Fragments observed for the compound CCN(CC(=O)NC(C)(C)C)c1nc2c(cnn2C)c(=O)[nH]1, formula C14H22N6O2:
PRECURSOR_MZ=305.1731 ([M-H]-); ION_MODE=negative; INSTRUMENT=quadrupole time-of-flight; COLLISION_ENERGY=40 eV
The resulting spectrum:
148.039 14
176.058 36 C7H6N5O-
177.066 12
178.074 100 C7H8N5O-
192.089 11 C8H10N5O-
203.045 31 C8H5N5O2-
206.104 14 C9H12N5O-
Ion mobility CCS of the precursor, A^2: 173.9
